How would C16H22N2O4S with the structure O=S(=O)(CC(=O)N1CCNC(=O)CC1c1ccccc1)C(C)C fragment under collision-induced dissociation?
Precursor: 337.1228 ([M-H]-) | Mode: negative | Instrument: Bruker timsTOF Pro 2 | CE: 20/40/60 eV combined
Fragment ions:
strong (>30%): 337.122 [C16H21N2O4S-] 147.012 [C5H7O3S-]
medium (5-30%): 215.083 [C12H11N2O2-] 107.017 [C3H7O2S-] 121.033 [C4H9O2S-] 78.986 [CH3O2S-] 103.957 [C2O3S-] 190.055 [C7H12NO3S-]
weak (<5%): 63.962 [O2S-] 231.114 [C13H15N2O2-] 146.097 [C10H12N-]
CCS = 181.5
